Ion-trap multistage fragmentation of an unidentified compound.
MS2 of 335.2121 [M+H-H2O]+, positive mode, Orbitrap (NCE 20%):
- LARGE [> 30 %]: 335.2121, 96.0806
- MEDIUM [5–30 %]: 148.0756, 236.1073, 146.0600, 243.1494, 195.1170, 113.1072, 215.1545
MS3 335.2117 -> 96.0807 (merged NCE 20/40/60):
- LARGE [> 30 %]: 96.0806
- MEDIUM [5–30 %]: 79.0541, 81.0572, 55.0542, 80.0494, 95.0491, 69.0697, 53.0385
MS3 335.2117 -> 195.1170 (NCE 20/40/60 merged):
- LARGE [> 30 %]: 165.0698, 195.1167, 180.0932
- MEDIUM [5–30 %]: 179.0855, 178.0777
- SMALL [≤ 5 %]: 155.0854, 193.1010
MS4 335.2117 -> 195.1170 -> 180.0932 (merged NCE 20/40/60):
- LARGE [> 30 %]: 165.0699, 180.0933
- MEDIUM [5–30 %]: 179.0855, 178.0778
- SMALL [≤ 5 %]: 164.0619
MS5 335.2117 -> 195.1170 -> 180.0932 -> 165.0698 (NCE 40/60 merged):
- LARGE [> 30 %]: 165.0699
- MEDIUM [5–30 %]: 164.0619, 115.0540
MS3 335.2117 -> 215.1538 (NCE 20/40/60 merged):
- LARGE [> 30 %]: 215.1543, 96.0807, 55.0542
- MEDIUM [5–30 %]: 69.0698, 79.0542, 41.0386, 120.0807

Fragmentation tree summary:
C22H27N2O+ -(C16H17NO)-> C6H10N+
C22H27N2O+ -(C7H12N2O)-> C15H15+ -(CH3)-> C14H12+ -(CH3)-> C13H9+
C22H27N2O+ -(C8H8O)-> C14H19N2+
Assigned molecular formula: C22H28N2O2
Write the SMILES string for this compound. Cc1ccc(C(O)(C(=O)NNC2CCCCC2)c2ccc(C)cc2)cc1
